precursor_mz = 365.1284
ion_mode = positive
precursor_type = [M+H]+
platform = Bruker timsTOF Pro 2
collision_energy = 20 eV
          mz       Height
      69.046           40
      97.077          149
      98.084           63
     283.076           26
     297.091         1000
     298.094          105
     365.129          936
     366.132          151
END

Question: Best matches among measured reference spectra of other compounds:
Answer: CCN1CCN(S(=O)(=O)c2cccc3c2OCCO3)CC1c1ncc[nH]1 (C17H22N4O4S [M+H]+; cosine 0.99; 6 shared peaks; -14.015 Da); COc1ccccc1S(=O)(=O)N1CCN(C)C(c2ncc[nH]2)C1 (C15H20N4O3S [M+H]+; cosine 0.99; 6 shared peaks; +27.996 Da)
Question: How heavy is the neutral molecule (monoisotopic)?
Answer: 364.1205
Question: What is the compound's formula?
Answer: C16H20N4O4S
Question: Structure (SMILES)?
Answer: CN1CCN(S(=O)(=O)c2cccc3c2OCCO3)CC1c1ncc[nH]1
